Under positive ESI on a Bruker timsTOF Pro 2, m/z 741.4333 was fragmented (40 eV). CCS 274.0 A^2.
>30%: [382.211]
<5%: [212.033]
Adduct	[2M+Na]+
Formula	C20H29N3O3
Smiles	CC(C)CN(C(=O)CCn1c(=O)oc2ccccc21)C1CCN(C)CC1
